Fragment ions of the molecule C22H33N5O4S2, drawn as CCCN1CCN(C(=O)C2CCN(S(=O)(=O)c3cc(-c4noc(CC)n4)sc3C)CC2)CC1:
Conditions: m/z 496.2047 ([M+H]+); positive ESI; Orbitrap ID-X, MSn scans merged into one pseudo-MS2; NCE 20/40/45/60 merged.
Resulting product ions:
strong (>30%): 129.1384 [C7H17N2+] 57.0334 [C3H5O+] 209.0379
medium (5-30%): 44.0495 [C2H6N+] 86.0963 [C5H12N+] 137.0166 [C6H5N2S+] 153.9956 [C6H4NO2S+] 496.2039 [C22H34N5O4S2+] 257.0047 [C9H9N2O3S2+] 138.0006 193.0429 [C9H9N2OS+] 78.0337 [C5H4N+] 87.0915 [C4H11N2+] 110.0057 69.9745 51.0229 [C4H3+]
weak (<5%): 58.9949 96.0027 [C5H4S+] 41.0386 [C3H5+] 217.1336
